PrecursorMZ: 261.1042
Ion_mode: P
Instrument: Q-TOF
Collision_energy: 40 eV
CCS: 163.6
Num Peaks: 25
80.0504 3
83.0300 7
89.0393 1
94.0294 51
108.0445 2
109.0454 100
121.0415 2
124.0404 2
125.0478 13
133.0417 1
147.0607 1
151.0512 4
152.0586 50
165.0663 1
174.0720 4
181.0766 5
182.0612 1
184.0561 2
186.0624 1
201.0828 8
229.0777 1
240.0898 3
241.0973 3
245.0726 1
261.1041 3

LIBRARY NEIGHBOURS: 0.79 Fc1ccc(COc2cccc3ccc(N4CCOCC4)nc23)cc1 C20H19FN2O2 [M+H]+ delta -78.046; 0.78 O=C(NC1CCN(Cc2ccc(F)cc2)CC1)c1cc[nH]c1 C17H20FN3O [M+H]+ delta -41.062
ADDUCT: [M+H]+
CANDIDATE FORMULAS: C9H16F4N2S (-0.4 ppm), C14H13FN2O2 (+3.1 ppm), C6H18ClFN6S (-6.5 ppm), C17H12N2O (+7.5 ppm), C11H17FN2O2S (-9.8 ppm); 22 CHNOPSFCl formulas within 10 ppm
FORMULA: C14H13FN2O2
FRAGMENTS: 201.0828 C12H10FN2+; 152.0586 C7H8N2O2+; 109.0454 C7H6F+
DIAGNOSTIC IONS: 109.0454 = fluorobenzyl
SMILES: COC(=O)c1cncc(NCc2ccc(F)cc2)c1
